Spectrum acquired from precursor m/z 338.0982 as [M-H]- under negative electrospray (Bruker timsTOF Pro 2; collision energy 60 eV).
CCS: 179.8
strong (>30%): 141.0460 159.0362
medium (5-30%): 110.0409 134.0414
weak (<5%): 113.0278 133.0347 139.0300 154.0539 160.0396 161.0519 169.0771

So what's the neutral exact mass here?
339.1053
Elemental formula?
C15H18FN3O3S
Structural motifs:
alcohol, sulfonamide, benzene ring, pyrazole, aryl fluoride
Elucidated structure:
C1CCC1(CCO)NS(=O)(=O)c1cnn(-c2ccccc2F)c1
